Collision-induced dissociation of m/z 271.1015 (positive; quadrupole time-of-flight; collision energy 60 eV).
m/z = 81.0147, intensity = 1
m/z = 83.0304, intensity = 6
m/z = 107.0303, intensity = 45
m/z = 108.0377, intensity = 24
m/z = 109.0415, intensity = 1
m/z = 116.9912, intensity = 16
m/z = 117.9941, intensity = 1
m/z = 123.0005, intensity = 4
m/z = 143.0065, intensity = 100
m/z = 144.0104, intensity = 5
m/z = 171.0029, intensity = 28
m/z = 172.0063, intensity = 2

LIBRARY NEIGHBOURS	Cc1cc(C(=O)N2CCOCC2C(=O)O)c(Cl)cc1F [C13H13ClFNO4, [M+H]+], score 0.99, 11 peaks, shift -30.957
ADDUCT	[M+H]+
NEUTRAL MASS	270.0935
FORMULA	C13H16ClFN2O
FRAGMENTS	171.0029 C8H5ClFO+; 143.0065 C7H5ClF+; 108.0377 C7H5F+; 107.0303 C7H4F+
SMILES	Cc1cc(C(=O)N(C)C2CCNC2)c(Cl)cc1F
NAME	2-chloro-4-fluoro-N,5-dimethyl-N-(pyrrolidin-3-yl)benzamide
